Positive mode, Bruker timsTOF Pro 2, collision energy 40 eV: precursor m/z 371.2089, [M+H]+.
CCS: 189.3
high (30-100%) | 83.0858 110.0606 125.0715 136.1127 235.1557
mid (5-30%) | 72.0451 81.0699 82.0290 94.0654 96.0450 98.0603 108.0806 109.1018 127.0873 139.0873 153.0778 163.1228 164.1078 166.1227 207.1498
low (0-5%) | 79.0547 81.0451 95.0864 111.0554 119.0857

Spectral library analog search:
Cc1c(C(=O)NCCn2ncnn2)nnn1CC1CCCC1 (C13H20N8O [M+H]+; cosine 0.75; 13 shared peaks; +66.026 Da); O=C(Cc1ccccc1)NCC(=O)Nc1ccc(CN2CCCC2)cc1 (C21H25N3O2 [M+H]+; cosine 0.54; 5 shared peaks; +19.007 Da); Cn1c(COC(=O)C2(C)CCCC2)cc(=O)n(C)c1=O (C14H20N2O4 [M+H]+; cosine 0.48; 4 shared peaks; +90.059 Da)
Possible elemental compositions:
C20H26N4O3 (+3.1 ppm), C10H24F6N8 (-3.2 ppm), C13H23FN10O2 (+7.2 ppm), C17H32F2O4S (+7.3 ppm), C13H31FN6OS2 (+8.5 ppm); 54 CHNOPSFCl formulas within 10 ppm
What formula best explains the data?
C20H26N4O3
Functional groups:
amide; methoxy; benzene ring
What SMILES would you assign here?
COc1ccc2c(c1)OCCN(C(=O)c1nnn(CC3CCCC3)c1C)C2
Can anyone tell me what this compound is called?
4-[1-(cyclopentylmethyl)-5-methyl-1H-1,2,3-triazole-4-carbonyl]-8-methoxy-2,3,4,5-tetrahydro-1,4-benzoxazepine
